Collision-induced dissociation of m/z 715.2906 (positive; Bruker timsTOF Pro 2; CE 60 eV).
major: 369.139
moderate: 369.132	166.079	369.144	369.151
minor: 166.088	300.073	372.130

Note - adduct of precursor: [2M+Na]+. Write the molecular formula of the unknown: C16H21F3N2O3. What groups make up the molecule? amide, methoxy, tertiary amine, benzene ring, piperidine, trifluoromethyl. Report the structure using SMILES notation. COc1cc(NC(=O)CN2CCCC(C(F)(F)F)C2)cc(OC)c1.
